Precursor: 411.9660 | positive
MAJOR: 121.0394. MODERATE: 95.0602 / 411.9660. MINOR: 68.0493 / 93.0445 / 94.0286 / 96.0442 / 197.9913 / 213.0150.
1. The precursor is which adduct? [M+H]+
2. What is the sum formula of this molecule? C15H15Br2N3O
3. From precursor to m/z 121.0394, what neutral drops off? C9H11Br2N
4. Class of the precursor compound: Benzenoids / Benzene and substituted derivatives
5. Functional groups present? urea, benzene ring, pyridine, aryl bromide
6. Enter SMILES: Brc1cc(C(C)C)cc(Br)c1NC(=O)Nc1cccnc1
7. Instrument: Orbitrap ID-X
8. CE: merged NCE 20/30/60
